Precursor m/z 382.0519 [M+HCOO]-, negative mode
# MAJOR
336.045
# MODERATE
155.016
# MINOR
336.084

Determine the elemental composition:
C16H16ClNO3S
Exercise: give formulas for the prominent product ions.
336.045 C16H15ClNO3S-
Which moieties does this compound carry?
amide; sulfone; benzene ring; aryl chloride
What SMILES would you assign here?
Cc1ccc(S(=O)(=O)CCC(=O)Nc2ccc(Cl)cc2)cc1
Instrument:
Orbitrap ID-X
Collision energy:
NCE 15
